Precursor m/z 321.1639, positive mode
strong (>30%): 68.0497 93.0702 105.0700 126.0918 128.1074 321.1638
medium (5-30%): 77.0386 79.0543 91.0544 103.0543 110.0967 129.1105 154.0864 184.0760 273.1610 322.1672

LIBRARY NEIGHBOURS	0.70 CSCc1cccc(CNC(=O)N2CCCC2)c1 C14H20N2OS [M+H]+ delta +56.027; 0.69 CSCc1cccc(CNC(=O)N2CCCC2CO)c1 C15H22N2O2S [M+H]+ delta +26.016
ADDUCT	[M+H]+
FORMULA	C17H24N2O2S
NAME	3-hydroxy-N-({3-[(methylsulfanyl)methyl]phenyl}methyl)-8-azabicyclo[3.2.1]octane-8-carboxamide
SMILES	CSCc1cccc(CNC(=O)N2C3CCC2CC(O)C3)c1
INSTRUMENT	Bruker timsTOF Pro 2
COLLISION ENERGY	20/40/60 eV combined
CCS	177.9
